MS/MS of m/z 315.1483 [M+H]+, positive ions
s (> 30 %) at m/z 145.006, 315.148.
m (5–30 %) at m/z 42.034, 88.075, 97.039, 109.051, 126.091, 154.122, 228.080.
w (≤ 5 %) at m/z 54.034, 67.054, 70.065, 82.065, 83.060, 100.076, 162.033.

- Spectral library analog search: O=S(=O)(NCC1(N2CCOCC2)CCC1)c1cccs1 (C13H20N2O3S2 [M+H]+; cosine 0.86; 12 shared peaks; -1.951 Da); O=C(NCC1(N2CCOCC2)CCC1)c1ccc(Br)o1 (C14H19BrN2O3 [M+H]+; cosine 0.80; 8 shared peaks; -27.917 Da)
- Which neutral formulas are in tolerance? C13H22N4O3S (-0.8 ppm), C11H24FN2O5P (+1.1 ppm), C11H16F2N8O (-1.6 ppm), C10H20F2N4O5 (+2.7 ppm), C12H26O7S (+3.5 ppm); 20 CHNOPSFCl formulas within 5 ppm
- Provide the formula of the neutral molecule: C13H22N4O3S
- Key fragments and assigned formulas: 228.080 C9H14N3O2S+, 154.122 C9H16NO+, 145.006 C4H5N2O2S+, 88.075 C4H10NO+, 42.034 C2H4N+
- Which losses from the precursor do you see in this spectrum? C4H9NO (morpholine) to 228.080
- Any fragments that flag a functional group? 100.076 = methylene-morpholinium
- DBE: 5
- In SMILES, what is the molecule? Cn1cc(S(=O)(=O)NCC2(N3CCOCC3)CCC2)cn1
- MS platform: Orbitrap ID-X, MSn scans merged into one pseudo-MS2
- Collision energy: stepped or merged NCE 20/30/40/45/60
